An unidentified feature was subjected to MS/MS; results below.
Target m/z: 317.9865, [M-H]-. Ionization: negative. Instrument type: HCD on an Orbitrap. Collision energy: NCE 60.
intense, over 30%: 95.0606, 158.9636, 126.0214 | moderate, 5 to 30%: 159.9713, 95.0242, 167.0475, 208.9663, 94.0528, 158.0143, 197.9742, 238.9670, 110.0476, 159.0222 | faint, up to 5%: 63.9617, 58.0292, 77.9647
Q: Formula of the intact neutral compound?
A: C11H11Cl2N3O2S
Q: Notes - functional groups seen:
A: aniline nitrogen; sulfonamide; benzene ring; pyrazole; aryl chloride
Q: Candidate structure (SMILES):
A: Cc1nn(C)cc1S(=O)(=O)Nc1ccc(Cl)c(Cl)c1
Q: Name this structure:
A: N-(3,4-dichlorophenyl)-1,3-dimethyl-1H-pyrazole-4-sulfonamide
